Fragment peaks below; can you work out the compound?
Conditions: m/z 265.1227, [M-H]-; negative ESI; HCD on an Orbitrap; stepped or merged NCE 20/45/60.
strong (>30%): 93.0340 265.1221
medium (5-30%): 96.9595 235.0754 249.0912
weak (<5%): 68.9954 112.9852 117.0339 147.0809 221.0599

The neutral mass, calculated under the [M-H]- assumption, is 265.1227 + 1.0073 = 266.1300 Da.
5 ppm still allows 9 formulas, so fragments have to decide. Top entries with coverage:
C8H16F2N6O2 -1.1 ppm, 73%
C18H18O2 -2.6 ppm, 79%
C9H20FN4O2P -3.1 ppm, 73%
Formula C18H18O2 matches the most product ion signal (-2.6 ppm, 10 rings plus double bonds).
Top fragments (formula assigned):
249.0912 C17H13O2-, loss of CH4
235.0754 C16H11O2-, loss of C2H6
117.0339 C8H5O-, loss of C10H12O
93.0340 C6H5O-, loss of C12H12O
Annotated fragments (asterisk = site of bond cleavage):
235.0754 *C=C(C(=C*)c1ccc(O)cc1)c1ccc(O)cc1
Result: dienestrol | C18H18O2 | C(C)=C(C(=CC)c1ccc(O)cc1)c1ccc(O)cc1
